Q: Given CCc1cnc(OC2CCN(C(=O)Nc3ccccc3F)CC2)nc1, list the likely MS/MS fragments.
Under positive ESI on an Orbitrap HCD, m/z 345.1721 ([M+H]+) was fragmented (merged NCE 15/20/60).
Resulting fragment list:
x=42.0336 y=3 (C2H4N+)
x=55.0539 y=17 (C4H7+)
x=56.0492 y=20 (C3H6N+)
x=67.0538 y=27 (C5H7+)
x=84.0804 y=34 (C5H10N+)
x=110.0596 y=14 (C6H8NO+)
x=125.0705 y=57 (C6H9N2O+)
x=208.1442 y=5 (C11H18N3O+)
x=219.0925 y=3 (C12H12FN2O+)
x=221.1082 y=100 (C12H14FN2O+)
x=234.1237 y=8 (C12H16N3O2+)
x=345.1719 y=6 (C18H22FN4O2+)
